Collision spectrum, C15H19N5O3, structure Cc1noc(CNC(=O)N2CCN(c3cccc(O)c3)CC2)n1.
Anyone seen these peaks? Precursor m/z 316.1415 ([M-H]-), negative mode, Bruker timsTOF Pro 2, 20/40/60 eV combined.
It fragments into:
over 30%	97.004 120.045 177.103 232.109 275.114 316.140
5 to 30%	175.088 220.111
